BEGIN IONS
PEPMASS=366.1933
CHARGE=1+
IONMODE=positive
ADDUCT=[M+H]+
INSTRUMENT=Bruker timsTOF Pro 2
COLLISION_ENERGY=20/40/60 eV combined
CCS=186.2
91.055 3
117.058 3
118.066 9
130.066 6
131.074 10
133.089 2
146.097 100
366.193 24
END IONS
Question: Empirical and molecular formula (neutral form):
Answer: C20H23N5O2
Question: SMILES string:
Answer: Cc1nc(C#N)c(N2CCN(C(=O)CN3CCCc4ccccc43)CC2)o1
